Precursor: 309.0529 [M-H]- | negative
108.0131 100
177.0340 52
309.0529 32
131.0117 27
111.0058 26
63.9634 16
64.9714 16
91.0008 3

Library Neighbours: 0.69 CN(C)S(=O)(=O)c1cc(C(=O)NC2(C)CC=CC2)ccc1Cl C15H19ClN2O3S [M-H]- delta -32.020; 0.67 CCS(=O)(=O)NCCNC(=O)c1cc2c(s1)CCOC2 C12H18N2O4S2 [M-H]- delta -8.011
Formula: C11H13F3N2O3S
Groups: amide, sulfonamide, benzene ring, aryl fluoride
Smiles: CCNS(=O)(=O)CCNC(=O)c1ccc(F)c(F)c1F
Instrument: Bruker timsTOF Pro 2
Collision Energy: stepped 20/40/60 eV
Ccs: 160.7
